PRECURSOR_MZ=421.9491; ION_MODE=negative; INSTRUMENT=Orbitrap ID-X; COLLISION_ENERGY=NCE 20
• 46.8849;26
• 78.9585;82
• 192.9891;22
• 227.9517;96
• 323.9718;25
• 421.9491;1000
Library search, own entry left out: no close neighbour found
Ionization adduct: [M-H]-
What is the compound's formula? C10H11BrN5O7P
Can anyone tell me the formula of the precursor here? C10H10BrN5O7P-
Telltale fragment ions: 78.9585 = metaphosphate
Candidate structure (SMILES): O1C2C(COP1(=O)O)OC(n1c(Br)nc3c(=O)nc(N)[nH]c31)C2O
